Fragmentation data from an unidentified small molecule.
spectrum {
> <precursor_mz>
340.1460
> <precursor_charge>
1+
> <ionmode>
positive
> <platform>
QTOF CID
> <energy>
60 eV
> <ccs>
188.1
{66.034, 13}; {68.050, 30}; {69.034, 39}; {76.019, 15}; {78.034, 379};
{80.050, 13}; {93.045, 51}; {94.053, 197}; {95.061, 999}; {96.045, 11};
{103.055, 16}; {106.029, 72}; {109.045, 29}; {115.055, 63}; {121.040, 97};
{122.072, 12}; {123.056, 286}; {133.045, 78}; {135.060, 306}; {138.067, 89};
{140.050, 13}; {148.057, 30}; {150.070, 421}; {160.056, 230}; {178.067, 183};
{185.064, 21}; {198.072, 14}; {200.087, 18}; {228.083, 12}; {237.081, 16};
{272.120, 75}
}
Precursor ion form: [M+H]+
neutral_monoisotopic_mass: 339.1383
Composition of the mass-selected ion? C19H19FN3O2+
What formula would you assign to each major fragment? 178.067 C10H9FNO+, 160.056 C10H7FN+, 135.060 C9H8F+, 95.061 C5H7N2+, 78.034 C5H4N+
The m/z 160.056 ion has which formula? C10H7FN+
To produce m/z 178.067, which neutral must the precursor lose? C9H10N2O
Elemental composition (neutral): C19H18FN3O2
Count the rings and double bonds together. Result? 12
functional_groups: amide; benzene ring; pyridine; aryl fluoride
Write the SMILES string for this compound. O=C(Nc1cc(C(=O)N2CCc3c(F)cccc3C2)ccn1)C1CC1
